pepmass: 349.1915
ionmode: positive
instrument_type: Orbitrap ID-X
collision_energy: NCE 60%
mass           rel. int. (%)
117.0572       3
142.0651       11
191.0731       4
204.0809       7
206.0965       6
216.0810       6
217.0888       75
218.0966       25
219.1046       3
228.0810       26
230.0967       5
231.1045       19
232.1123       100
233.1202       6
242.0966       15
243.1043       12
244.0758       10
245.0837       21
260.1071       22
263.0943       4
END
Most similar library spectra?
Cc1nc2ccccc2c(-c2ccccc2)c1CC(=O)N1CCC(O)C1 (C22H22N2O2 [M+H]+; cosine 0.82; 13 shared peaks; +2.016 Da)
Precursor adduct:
[M+H]+
What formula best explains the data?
C22H24N2O2
Neutral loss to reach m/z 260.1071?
C4H11NO
Which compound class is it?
Benzene and substituted derivatives / Styrenes
Known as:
Acrivastine
Elucidated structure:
Cc1ccc(C(=CCN2CCCC2)c2cccc(C=CC(=O)O)n2)cc1
